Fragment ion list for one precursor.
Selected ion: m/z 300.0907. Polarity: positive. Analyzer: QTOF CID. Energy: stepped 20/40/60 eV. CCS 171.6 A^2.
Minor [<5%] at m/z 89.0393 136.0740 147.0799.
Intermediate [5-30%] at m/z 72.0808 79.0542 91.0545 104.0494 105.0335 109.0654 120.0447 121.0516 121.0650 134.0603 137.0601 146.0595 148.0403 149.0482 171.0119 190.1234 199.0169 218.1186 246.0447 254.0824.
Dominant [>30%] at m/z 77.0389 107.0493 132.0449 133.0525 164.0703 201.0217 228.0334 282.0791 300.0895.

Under [M+H]+, neutral M equals 300.0907 - 1.0073 = 299.0834 Da.
Entry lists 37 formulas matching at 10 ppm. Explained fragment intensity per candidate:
C13H15ClFN3O2 -0.9 ppm, 99%
C13H17NO5S +2.3 ppm, 99%
C14H19ClNO2P -2.6 ppm, 98%
Tied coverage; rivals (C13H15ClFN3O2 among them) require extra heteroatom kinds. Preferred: C13H17NO5S, +2.3 ppm, RDBE 6.
Fragment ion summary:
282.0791 C13H16NO4S+, loss of water (H2O)
228.0334 C9H10NO4S+, loss of C4H8O
201.0217 C8H9O4S+, loss of C5H9NO
171.0119 C7H7O3S+, loss of C6H11NO2
107.0493 C7H7O+, loss of C6H11NO4S
77.0389 C6H5+, loss of C7H13NO5S; phenyl
72.0808 C4H10N+, loss of C9H8O5S
Bond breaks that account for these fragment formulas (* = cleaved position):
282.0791 *C(=O)Cc1cc(S(=O)(=O)NC(C)C=C)ccc1OC
228.0334 *NS(=O)(=O)c1ccc(OC)c(CC(*)=O)c1
201.0217 *c1ccc(S(*)(=O)=O)cc1CC(=O)O
171.0119 *c1cc(S(*)(=O)=O)ccc1OC
Structure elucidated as C(=O)(O)Cc1cc(S(=O)(=O)NC(C)C=C)ccc1OC; its formula is C13H17NO5S.
